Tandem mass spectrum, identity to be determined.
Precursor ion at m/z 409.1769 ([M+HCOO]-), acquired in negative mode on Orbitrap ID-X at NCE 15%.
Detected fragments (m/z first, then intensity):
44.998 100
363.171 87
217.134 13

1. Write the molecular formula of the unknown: C22H24N2O3
2. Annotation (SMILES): Cc1ccccc1C(=O)NC1CCN(C(=O)C2COc3ccccc32)CC1
